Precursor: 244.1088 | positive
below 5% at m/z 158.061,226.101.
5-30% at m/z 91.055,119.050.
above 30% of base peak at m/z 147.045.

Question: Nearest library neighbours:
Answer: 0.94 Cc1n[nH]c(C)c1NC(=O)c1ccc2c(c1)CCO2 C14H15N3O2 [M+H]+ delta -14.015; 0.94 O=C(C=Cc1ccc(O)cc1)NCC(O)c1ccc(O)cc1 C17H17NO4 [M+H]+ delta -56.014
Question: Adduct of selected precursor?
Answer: [M+H]+
Question: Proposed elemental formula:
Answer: C13H13N3O2
Question: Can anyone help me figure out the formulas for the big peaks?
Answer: 147.045 C9H7O2+, 119.050 C8H7O+, 91.055 C7H7+
Question: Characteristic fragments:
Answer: 91.055 = benzyl/tropylium
Question: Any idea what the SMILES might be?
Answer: Cn1cc(NC(=O)c2ccc3c(c2)CCO3)cn1
Question: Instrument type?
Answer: Bruker timsTOF Pro 2
Question: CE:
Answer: 40 eV
Question: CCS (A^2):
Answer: 161.6
